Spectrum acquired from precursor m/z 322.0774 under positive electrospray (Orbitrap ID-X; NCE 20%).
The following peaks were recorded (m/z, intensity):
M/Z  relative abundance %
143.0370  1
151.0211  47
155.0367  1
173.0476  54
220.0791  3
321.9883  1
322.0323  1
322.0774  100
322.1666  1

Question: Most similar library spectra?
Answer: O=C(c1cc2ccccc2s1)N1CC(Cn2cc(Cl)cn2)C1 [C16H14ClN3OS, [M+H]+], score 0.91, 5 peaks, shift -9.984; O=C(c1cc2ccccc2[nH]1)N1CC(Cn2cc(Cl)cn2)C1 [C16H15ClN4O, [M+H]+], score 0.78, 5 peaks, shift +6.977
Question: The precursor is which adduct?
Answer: [M+H]+
Question: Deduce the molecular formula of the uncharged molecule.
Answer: C15H16ClN3OS
Question: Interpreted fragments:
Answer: 220.0791 C12H14NOS+, 151.0211 C8H7OS+
